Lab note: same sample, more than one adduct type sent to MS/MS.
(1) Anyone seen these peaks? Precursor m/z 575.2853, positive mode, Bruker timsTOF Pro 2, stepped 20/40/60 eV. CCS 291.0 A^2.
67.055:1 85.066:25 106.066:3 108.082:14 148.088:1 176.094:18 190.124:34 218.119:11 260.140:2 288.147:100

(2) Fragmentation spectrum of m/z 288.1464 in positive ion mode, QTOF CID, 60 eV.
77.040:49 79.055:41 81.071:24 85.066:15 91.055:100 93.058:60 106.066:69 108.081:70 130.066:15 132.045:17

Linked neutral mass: 287.1390 from 575.2853 as [2M+H]+, 287.1391 from 288.1464 as [M+H]+
So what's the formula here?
C14H17N5O2
Which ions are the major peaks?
from the [M+H]+ precursor, 108.081 C7H10N+, 106.066 C7H8N+, 93.058 C6H7N+, 91.055 C7H7+, 77.040 C6H5+
Give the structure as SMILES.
CC1CCC(C(=O)Nc2cccc(Cc3nn[nH]n3)c2)O1
